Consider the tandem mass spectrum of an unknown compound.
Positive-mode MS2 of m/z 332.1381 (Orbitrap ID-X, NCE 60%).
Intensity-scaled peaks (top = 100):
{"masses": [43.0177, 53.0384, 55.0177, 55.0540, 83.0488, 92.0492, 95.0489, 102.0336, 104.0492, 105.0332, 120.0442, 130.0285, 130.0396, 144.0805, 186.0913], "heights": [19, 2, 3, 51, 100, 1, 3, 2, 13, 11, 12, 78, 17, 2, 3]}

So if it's [M+H]+, the molecule itself is 332.1381 - 1.0073 = 331.1308 Da.
5 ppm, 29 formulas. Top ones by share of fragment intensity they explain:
C15H17F4N3O +0.1 ppm, 100%
C13H14FN9O +0.9 ppm, 100%
C20H17N3O2 -3.8 ppm, 100%
C11H19FN7O2P -4.1 ppm, 100%
Tied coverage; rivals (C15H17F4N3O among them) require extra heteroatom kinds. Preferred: C20H17N3O2, -3.8 ppm, RDBE 14.
Main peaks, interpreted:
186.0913 C12H12NO+, loss of C8H6N2O
130.0285 C8H4NO+, loss of C12H14N2O
120.0442 C7H6NO+, loss of C13H12N2O
105.0332 C7H5O+, loss of C13H13N3O; benzoyl
104.0492 C7H6N+, loss of C13H12N2O2
95.0489 C6H7O+, loss of C14H11N3O
43.0177 C2H3O+, loss of C18H15N3O
Candidate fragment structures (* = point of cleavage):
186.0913 *CCc1nc(-c2ccccc2)oc1C
130.0285 *C(=O)c1cccc(C#N)c1
120.0442 *NC(=O)c1cccc(*)c1
105.0332 *C(=O)c1cccc(*)c1
The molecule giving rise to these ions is Cc1oc(-c2ccccc2)nc1CCNC(=O)c1cccc(C#N)c1 (C20H17N3O2).
